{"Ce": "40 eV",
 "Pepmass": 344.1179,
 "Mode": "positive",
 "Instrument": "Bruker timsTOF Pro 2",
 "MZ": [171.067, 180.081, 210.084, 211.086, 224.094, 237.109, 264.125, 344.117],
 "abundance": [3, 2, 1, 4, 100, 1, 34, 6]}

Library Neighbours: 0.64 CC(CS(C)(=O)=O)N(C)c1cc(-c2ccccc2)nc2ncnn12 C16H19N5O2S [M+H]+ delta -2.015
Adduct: [M+H]+
Formula: C16H17N5O2S
Smiles: CS(=O)(=O)C1CCN(c2cc(-c3ccccc3)nc3ncnn23)C1
